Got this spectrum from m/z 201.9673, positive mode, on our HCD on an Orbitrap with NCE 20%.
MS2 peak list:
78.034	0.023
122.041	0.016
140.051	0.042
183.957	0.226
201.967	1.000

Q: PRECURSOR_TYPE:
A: [M+H]+
Q: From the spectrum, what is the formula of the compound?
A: C5H5BBrNO2
Q: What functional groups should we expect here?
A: pyridine; aryl bromide
Q: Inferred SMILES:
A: OB(O)c1ccc(Br)nc1
